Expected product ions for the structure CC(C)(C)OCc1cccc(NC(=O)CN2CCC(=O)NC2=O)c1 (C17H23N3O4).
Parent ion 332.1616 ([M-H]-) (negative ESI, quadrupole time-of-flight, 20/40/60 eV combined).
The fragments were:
127.051 [2.1]
178.124 [9.2]
235.146 [13.0]
247.145 [2.7]
261.125 [100.0]
289.156 [13.3]
332.163 [14.4]
